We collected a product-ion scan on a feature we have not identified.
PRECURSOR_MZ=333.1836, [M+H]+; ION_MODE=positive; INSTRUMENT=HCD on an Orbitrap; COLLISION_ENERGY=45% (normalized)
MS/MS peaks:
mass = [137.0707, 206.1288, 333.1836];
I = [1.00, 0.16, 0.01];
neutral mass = 332.1761
precursor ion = C16H22FN6O+
formula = C16H21FN6O
rdbe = 9
smiles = Fc1c(C)ncnc1N1CCN(C(=O)c2c(C)nn(C)c2C)CC1
name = 5-fluoro-4-methyl-6-[4-(1,3,5-trimethyl-1H-pyrazole-4-carbonyl)piperazin-1-yl]pyrimidine
